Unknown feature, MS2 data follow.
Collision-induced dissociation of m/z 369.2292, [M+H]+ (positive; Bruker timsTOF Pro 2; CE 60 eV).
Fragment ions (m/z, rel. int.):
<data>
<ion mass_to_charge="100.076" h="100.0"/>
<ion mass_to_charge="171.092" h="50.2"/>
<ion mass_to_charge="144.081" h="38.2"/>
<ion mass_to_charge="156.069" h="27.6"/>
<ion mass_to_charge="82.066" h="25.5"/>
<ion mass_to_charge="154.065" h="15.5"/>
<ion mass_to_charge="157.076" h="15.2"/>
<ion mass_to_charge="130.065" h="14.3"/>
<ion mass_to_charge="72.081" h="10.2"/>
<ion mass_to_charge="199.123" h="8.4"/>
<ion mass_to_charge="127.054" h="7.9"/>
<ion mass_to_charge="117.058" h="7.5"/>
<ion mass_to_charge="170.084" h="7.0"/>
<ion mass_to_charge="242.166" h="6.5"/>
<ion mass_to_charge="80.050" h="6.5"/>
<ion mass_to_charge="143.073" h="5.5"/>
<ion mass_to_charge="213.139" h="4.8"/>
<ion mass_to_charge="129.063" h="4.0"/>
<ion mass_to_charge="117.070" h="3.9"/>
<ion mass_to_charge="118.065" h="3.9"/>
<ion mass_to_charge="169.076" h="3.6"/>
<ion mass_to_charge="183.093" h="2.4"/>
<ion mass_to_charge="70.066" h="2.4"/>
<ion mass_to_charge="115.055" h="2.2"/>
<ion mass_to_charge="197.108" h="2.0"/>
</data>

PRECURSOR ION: C21H29N4O2+
FORMULA: C21H28N4O2
RDBE: 10
GROUPS: amide, secondary amine, benzene ring, morpholine, pyrazole
SMILES: CC1OCCNC1C(=O)N1Cc2cnn(-c3ccccc3)c2CC(C)(C)C1
